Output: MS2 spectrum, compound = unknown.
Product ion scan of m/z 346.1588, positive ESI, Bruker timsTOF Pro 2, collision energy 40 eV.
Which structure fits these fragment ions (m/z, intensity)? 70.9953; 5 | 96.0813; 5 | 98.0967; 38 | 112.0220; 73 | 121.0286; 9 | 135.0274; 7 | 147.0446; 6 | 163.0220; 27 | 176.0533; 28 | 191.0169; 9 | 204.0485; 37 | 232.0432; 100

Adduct [M+H]+ -> M = 346.1588 - 1.0073 = 345.1515 Da
Accurate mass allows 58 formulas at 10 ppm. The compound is C18H23N3O2S (+1.2 ppm, 9 rings plus double bonds).
Product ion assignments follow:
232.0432 C12H10NO2S+, loss of C6H14N2
204.0485 C11H10NOS+, loss of C7H14N2O
176.0533 C10H10NS+, loss of C8H14N2O2
112.0220 C5H6NS+, loss of C13H18N2O2
98.0967 C6H12N+, loss of C12H12N2O2S
The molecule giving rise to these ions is O=C(NC1CCN(C)CC1)c1cccc(OCc2csc(C)n2)c1 (C18H23N3O2S).
